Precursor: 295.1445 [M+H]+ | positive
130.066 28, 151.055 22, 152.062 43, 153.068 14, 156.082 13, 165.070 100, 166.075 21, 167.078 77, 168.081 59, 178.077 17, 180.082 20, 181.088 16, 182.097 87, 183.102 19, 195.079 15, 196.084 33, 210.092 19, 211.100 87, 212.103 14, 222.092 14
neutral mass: 294.1368
candidate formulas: C18H18N2O2 (+1.3 ppm), C8H19FN8OS (-4.9 ppm), C12H20F2N2O4 (-6.4 ppm), C11H23N2O5P (+9.4 ppm); 25 CHNOPSFCl formulas within 10 ppm
formula: C18H18N2O2
fragments: 211.100 C14H13NO+, 182.097 C13H12N+, 165.070 C13H9+
groups: lactam; aniline nitrogen; benzene ring
smiles: c1(-c2ccc3c(c2)CCO3)cccc(NC2CCNC2=O)c1
instrument: Bruker timsTOF Pro 2
collision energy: 60 eV
ccs: 179.0
